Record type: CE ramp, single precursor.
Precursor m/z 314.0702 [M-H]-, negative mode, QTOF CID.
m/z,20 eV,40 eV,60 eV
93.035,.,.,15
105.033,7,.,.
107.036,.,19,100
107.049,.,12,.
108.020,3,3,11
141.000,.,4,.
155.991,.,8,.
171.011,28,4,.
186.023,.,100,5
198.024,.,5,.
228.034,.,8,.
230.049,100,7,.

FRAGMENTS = 230.049 C9H12NO4S-, 171.011 C7H7O3S-, 108.020 C6H4O2-, 107.049 C7H7O-, 93.035 C6H5O-
FORMULA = C13H17NO6S
NAME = 2-[4-(2-methoxybenzenesulfonyl)morpholin-2-yl]acetic acid
SMILES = COc1ccccc1S(=O)(=O)N1CCOC(CC(=O)O)C1
